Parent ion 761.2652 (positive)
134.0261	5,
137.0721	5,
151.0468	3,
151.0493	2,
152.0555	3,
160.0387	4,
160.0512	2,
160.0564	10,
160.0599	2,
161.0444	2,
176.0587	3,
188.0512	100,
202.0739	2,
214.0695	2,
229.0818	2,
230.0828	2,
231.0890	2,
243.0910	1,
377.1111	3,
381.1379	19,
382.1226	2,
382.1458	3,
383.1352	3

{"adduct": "[2M+H]+", "neutral_mass": "380.1285", "formula": "C20H17FN4O3", "fragments": "188.0512 C11H7FNO+; 160.0387 C9H6NO2+", "smiles": "Cc1nc2cc(F)ccc2cc1C(=O)N1CC2CC1C2c1ocnc1C(N)=O", "instrument": "Bruker timsTOF Pro 2", "collision_energy": "60 eV", "ccs": "263.7"}
